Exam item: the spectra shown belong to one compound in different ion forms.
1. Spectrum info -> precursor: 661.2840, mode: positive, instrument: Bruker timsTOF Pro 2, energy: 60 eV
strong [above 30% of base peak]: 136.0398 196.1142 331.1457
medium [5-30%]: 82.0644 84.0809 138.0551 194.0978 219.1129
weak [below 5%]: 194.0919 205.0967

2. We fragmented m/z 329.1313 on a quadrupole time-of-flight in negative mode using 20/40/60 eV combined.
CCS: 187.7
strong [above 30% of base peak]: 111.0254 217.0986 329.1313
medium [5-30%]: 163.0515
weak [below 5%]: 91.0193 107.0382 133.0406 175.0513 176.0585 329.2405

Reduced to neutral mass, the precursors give 330.1384 from 661.2840 as [2M+H]+; 330.1386 from 329.1313 as [M-H]-.
Formula	C18H19FN2O3
Fragments	from the [M-H]- precursor, 217.0986 C12H13N2O2-; 163.0515 C8H7N2O2-; 111.0254 C6H4FO-; 107.0382 C6H5NO-; 91.0193 C6H3O-
Smiles	C1CN(C(=O)c2c[nH]c(=O)cc2C)CCC1Oc1ccccc1F
